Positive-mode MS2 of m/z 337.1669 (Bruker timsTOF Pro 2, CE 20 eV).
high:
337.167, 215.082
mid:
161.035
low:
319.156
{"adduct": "[M+H]+", "neutral_mass": "336.1586", "formula": "C19H20N4O2", "precursor_ion": "C19H21N4O2+", "smiles": "Cc1cccc(CNC(=O)c2ccc3c(c2)[nH]c(=O)n3CC2CC2)n1"}
